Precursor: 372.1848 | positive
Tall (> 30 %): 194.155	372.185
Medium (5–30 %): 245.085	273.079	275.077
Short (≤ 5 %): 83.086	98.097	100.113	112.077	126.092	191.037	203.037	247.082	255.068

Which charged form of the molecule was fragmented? [M+H]+. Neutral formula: C21H26ClN3O. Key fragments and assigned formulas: 273.079 C15H14ClN2O+; 245.085 C14H14ClN2+; 194.155 C12H20NO+. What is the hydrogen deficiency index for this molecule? 10. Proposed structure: O=C(C1CCN(c2ccnc3cc(Cl)ccc23)CC1)N1CCCCCC1. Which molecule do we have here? 4-[4-(azepane-1-carbonyl)piperidin-1-yl]-7-chloroquinoline. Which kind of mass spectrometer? Bruker timsTOF Pro 2. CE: 40 eV. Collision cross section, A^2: 192.9.
